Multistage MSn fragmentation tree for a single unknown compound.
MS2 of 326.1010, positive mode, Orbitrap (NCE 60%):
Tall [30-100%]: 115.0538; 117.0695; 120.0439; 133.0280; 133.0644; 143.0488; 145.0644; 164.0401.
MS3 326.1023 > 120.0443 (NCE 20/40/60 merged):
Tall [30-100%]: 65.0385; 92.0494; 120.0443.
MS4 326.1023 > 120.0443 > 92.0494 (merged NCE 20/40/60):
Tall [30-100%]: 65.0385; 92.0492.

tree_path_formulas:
C18H16NO5+ -(C11H10O4)-> C7H6NO+ -(CO)-> C6H6N+
So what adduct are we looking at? [M+H]+. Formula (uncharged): C18H15NO5. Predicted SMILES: CC1(C(=O)Nc2ccccc2C(=O)O)Cc2ccccc2C(=O)O1.
